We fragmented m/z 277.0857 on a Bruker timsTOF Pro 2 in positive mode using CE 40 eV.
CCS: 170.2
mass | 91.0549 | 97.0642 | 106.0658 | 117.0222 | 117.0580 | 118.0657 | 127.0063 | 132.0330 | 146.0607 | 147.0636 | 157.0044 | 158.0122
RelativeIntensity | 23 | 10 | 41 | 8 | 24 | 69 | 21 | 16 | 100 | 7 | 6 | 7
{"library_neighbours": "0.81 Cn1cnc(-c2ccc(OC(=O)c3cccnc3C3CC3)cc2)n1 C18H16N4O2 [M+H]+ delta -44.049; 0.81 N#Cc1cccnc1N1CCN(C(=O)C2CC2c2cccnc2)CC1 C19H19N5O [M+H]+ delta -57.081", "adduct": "[M+H]+", "formula": "C13H13ClN4O", "precursor_ion": "C13H14ClN4O+", "smiles": "Cn1cc(Cl)c(NC(=O)C2CC2c2ccncc2)n1"}
